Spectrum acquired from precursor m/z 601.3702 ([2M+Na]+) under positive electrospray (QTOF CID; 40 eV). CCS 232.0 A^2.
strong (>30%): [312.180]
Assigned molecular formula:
C15H23N5O
